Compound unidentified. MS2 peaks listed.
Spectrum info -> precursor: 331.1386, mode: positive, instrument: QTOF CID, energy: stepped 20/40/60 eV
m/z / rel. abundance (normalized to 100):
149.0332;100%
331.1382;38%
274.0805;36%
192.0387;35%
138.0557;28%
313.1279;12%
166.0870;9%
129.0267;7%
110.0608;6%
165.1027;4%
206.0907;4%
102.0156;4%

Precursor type [M+H]+; M(neutral) = 331.1386 - 1.0073 = 330.1313 Da.
56 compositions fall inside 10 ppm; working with C14H17F3N4O2 (+2.9 ppm; RDBE 7).
Assigned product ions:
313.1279 C14H16F3N4O+, loss of water (H2O)
274.0805 C11H11F3N3O2+, loss of C3H7N
192.0387 C6H5F3N3O+, loss of C8H13NO
166.0870 C9H12NO2+, loss of C5H6F3N3
165.1027 C9H13N2O+, loss of C5H5F3N2O
149.0332 C5H4F3N2+, loss of C9H14N2O2
138.0557 C7H8NO2+, loss of C7H10F3N3
Output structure O=C(NCc1nc(C(F)(F)F)c[nH]1)C1(C(=O)NC2CC2)CCC1, formula C14H17F3N4O2.
